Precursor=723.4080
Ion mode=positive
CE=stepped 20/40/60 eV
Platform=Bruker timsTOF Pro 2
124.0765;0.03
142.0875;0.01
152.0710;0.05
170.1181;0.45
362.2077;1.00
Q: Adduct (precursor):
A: [2M+H]+
Q: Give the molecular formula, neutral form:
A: C19H27N3O4
Q: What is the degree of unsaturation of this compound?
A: 8
Q: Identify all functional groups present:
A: ester, amide, tertiary amine, benzene ring, piperidine
Q: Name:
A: ethyl 1-({[4-(dimethylcarbamoyl)phenyl]carbamoyl}methyl)piperidine-3-carboxylate
Q: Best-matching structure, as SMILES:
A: CCOC(=O)C1CCCN(CC(=O)Nc2ccc(C(=O)N(C)C)cc2)C1
